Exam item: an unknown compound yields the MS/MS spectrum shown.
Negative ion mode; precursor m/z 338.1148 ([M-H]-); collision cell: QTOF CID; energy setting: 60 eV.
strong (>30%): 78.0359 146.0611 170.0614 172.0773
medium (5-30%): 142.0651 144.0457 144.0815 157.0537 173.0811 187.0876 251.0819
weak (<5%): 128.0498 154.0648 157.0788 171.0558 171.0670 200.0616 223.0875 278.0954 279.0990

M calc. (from [M-H]-): 338.1148 + 1.0073 = 339.1221 Da
64 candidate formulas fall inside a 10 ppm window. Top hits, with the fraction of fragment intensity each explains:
C18H17N3O4 +0.5 ppm, 100%
C11H17N9O2S -1.5 ppm, 100%
C13H18ClN7O2 +3.0 ppm, 100%
Equal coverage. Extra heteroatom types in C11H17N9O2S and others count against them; C18H17N3O4 stands (+0.5 ppm, RDBE 12).
Here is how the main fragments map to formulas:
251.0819 C15H11N2O2-, loss of C3H5NO2
172.0773 C11H10NO-, loss of C7H6N2O3
170.0614 C11H8NO-, loss of C7H8N2O3
157.0537 C10H7NO-, loss of C8H9N2O3
146.0611 C9H8NO-, loss of C9H8N2O3
144.0815 C10H10N-, loss of C8H6N2O4
144.0457 C9H6NO-, loss of C9H10N2O3
142.0651 C10H8N-, loss of C8H8N2O4
78.0359 C5H4N-, loss of C13H12N2O4
Which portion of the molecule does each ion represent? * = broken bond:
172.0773 *C(C)c1ccc2c(c1)CCC(=O)N2
157.0537 *C(*)c1ccc2c(c1)CCC(=O)N2
146.0611 *c1ccc2c(c1)CCC(=O)N2
144.0457 *c1ccc2c(c1)CCC(=O)N2
Structure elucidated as CC(NC(=O)c1ccc(C(=O)O)nc1)c1ccc2c(c1)CCC(=O)N2; its formula is C18H17N3O4.
